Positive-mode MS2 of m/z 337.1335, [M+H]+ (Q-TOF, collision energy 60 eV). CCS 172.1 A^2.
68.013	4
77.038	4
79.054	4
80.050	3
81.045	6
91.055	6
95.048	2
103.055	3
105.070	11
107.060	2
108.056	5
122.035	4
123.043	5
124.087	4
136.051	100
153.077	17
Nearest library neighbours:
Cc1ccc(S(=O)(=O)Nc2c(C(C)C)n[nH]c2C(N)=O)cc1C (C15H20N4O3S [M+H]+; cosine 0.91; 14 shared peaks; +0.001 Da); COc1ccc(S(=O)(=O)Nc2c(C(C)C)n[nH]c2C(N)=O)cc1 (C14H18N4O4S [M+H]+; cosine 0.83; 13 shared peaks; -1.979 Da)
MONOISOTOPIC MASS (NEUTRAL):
336.1256
MolecularFormula:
C15H20N4O3S
Major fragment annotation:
153.077 C6H9N4O+, 136.051 C6H6N3O+, 124.087 C6H10N3+, 108.056 C5H6N3+, 105.070 C8H9+, 103.055 C8H7+, 91.055 C7H7+, 77.038 C6H5+
Going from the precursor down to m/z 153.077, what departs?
C9H12O2S
Annotated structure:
Cc1ccc(C)c(S(=O)(=O)Nc2c(C(C)C)n[nH]c2C(N)=O)c1
